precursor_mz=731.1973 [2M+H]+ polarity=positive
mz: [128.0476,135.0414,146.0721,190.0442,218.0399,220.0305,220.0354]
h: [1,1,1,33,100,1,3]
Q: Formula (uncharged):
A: C18H15N5O2S
Q: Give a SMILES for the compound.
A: n1cn(-c2ccccc2)c(SCc2nc(-c3ccccc3OC)no2)n1
Q: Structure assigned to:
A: 3-(2-methoxyphenyl)-5-{[(4-phenyl-4H-1,2,4-triazol-3-yl)sulfanyl]methyl}-1,2,4-oxadiazole
Q: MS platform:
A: Bruker timsTOF Pro 2
Q: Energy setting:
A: 60 eV
Q: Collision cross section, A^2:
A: 255.8
